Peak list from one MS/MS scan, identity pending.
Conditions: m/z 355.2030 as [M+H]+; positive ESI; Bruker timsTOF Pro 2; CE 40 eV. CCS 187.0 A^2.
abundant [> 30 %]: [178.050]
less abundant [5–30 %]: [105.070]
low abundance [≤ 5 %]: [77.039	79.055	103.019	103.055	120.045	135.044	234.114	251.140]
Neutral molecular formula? C21H26N2O3
Elucidated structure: c1ccccc1C(C)N(CCCC)C(=O)c1cc(C(N)=O)ccc1OC
